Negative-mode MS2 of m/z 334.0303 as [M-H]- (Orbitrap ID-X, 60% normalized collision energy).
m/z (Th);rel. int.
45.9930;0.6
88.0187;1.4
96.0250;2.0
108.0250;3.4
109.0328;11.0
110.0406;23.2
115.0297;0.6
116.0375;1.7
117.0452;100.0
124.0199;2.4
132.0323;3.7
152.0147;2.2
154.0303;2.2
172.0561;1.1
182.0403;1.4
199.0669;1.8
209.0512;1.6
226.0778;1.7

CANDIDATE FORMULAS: C14H10FN3O4S (-0.1 ppm), C10H15ClN5O2PS (+0.9 ppm), C9H13F4N3O2S2 (-2.9 ppm), C16H11ClFNO4 (+4.5 ppm); 48 CHNOPSFCl formulas within 5 ppm
FORMULA: C14H10FN3O4S
SMILES: O=C(O)c1cc(F)ccc1NS(=O)(=O)c1c[nH]c2ncccc12
